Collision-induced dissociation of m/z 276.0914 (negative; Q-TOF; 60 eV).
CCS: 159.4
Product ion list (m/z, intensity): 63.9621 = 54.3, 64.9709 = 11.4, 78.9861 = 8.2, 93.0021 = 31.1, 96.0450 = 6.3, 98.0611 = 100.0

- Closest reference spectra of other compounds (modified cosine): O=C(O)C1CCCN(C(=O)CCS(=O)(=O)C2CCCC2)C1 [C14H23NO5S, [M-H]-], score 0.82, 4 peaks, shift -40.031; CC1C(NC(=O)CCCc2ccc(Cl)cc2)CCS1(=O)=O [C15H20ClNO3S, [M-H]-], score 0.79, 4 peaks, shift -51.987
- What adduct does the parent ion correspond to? [M-H]-
- Which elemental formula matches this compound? C11H19NO5S
- Main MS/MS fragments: 98.0611 C5H8NO-, 93.0021 C2H5O2S-, 63.9621 O2S-
- Structure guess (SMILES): CCS(=O)(=O)CC(C)N(C)C(=O)C1CC1C(=O)O
- Exam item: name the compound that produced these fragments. 2-{[1-(ethanesulfonyl)propan-2-yl](methyl)carbamoyl}cyclopropane-1-carboxylic acid
